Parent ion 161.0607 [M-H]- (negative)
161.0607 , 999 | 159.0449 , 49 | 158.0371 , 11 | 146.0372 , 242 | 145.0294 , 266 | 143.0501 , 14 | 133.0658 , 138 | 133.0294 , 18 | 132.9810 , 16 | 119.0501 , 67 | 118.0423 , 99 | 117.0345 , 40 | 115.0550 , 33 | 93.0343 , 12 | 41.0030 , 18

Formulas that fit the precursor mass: C10H10O2 (-0.6 ppm), C5H11ClN4 (+4.6 ppm). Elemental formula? C10H10O2. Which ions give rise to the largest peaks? 146.0372 C9H6O2-, 145.0294 C9H5O2-, 133.0658 C9H9O-, 119.0501 C8H7O-, 118.0423 C8H6O-, 117.0345 C8H5O-, 115.0550 C9H7-. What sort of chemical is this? Benzenoids > Tetralins. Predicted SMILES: c12cccc(O)c1CCCC2=O. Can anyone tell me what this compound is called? 5-Hydroxy-1-tetralone. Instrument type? Orbitrap ID-X, MSn scans merged into one pseudo-MS2. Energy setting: NCE 20/40/45/60 merged.
